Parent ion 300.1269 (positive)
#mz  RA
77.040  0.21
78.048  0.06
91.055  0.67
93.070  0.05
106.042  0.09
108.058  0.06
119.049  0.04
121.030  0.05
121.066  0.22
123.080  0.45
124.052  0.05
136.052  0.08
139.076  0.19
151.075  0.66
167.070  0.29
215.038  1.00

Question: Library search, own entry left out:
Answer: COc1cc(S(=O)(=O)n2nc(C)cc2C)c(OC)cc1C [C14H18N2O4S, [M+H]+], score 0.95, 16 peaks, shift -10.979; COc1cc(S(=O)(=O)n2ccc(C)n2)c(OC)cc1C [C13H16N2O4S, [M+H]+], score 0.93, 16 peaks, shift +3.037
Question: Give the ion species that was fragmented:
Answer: [M+H]+
Question: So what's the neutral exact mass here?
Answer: 299.1191
Question: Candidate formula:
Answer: C14H21NO4S
Question: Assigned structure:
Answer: COc1cc(S(=O)(=O)NC2CCCC2)c(OC)cc1C
Question: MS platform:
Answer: Bruker timsTOF Pro 2
Question: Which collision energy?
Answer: 20/40/60 eV combined
Question: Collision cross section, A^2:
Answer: 237.5
